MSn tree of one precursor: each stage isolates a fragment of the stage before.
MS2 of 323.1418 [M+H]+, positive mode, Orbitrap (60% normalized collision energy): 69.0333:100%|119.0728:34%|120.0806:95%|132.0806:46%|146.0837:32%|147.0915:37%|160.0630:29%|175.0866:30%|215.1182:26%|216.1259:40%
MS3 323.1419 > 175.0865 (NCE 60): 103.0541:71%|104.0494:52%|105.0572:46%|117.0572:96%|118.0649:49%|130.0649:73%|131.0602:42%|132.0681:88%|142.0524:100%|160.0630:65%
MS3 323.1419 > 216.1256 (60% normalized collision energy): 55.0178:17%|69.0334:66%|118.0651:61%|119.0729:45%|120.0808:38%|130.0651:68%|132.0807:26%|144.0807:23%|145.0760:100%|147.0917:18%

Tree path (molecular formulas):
C16H23N2O3S+ -(C6H12O2S)-> C10H11N2O+
C16H23N2O3S+ -(C3H7O2S)-> C13H16N2O+
Based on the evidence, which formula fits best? C16H22N2O3S. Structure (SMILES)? CC(C)S(=O)(=O)Nc1ccc2c(c1)CN(C(=O)C1CC1)CC2.
